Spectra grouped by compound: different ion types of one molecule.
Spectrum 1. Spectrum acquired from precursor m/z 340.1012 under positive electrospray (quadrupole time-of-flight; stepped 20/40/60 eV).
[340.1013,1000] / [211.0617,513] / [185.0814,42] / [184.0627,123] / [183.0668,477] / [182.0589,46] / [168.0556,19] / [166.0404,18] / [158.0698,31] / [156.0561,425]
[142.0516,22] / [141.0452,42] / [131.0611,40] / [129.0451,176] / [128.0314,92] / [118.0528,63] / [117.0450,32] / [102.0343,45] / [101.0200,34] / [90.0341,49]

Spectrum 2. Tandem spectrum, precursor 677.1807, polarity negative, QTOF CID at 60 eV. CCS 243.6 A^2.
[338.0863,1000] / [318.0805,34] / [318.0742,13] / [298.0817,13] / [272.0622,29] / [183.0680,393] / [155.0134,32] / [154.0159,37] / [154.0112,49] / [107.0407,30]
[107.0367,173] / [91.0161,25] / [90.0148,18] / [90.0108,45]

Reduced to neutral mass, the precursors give 339.0939 from 340.1012 as [M+H]+, 339.0940 from 677.1807 as [2M-H]-.
- Elemental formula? C17H11F2N5O
- Assigned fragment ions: from the [M+H]+ precursor, 211.0617 C11H7N4O+; 183.0668 C10H7N4+; 156.0561 C9H6N3+; 128.0314 C6H4F2N+; 90.0341 C6H4N+
- Compound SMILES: N#Cc1cnn(-c2cccc(C(=O)Nc3ccc(F)c(F)c3)c2)c1N
